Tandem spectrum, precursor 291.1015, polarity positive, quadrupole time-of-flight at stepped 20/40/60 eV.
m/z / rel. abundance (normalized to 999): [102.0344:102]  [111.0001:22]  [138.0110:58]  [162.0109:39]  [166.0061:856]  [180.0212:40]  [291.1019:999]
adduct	[M+H]+
formula	C14H15ClN4O
smiles	Cn1nncc1C(=O)N1CCCCc2ccc(Cl)cc21
name	8-chloro-1-(1-methyl-1H-1,2,3-triazole-5-carbonyl)-2,3,4,5-tetrahydro-1H-1-benzazepine
